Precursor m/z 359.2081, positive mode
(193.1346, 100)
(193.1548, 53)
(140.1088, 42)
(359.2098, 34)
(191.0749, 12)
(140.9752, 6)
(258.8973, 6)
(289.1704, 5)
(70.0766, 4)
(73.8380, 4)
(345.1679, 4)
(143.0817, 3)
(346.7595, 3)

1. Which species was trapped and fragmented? [M+H]+
2. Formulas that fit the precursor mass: C19H26N4O3 (+0.9 ppm), C12H26N10OS (-1.0 ppm), C13H27N8O2P (+3.8 ppm), C18H31ClN2O3 (-4.2 ppm), C15H32ClFN2O4 (-7.4 ppm); 45 CHNOPSFCl formulas within 10 ppm
3. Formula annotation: C19H26N4O3
4. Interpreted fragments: 143.0817 C6H11N2O2+, 140.1088 C8H14NO+
5. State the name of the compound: 1-(2,2-dimethylpropanoyl)-N-[3-(2-oxoimidazolidin-1-yl)phenyl]pyrrolidine-2-carboxamide
6. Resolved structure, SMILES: CC(C)(C)C(=O)N1CCCC1C(=O)Nc1cccc(N2CCNC2=O)c1
7. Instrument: Bruker timsTOF Pro 2
8. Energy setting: 20 eV
9. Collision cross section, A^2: 257.5
